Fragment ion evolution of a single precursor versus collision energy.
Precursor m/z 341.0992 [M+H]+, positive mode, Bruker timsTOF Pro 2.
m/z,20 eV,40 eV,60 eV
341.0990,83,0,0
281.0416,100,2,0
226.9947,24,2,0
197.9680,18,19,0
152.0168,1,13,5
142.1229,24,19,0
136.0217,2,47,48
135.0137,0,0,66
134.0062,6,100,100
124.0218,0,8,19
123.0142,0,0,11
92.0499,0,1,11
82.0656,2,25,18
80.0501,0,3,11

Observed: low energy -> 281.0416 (C12H13N2O2S2+) base peak; high energy -> 134.0062 (C7H4NS+) base peak.
Exercise: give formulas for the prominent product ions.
281.0416 C12H13N2O2S2+; 226.9947 C8H7N2O2S2+; 197.9680 C7H4NO2S2+; 152.0168 C7H6NOS+; 142.1229 C8H16NO+; 136.0217 C7H6NS+; 135.0137 C7H5NS+; 134.0062 C7H4NS+
Deduce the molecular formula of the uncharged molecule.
C15H20N2O3S2
Canonical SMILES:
O=S(=O)(c1cnc2ccsc2c1)N1CCCC(OCCC)C1
